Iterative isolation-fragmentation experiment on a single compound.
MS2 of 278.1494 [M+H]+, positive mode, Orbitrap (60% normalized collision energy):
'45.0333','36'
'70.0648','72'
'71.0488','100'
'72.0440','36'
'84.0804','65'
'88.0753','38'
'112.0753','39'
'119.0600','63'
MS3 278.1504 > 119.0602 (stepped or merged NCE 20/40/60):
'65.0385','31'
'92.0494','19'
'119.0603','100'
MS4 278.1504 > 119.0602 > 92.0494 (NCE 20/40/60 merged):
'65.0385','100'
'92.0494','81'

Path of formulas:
C14H20N3O3+ -(C7H13NO3)-> C7H7N2+ -(CHN)-> C6H6N+
Q: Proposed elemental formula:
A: C14H19N3O3
Q: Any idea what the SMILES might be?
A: c1nc2ccccc2n1CC(C)(CO)NC(=O)C(C)O
